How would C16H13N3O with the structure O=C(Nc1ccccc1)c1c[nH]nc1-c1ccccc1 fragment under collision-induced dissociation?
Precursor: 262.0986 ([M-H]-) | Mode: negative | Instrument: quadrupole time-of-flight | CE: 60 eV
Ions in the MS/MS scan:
strong (>30%): 92.0509 [C6H6N-]
medium (5-30%): 143.0611 [C9H7N2-] 115.0557
weak (<5%): 114.0476
Collision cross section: 163.1
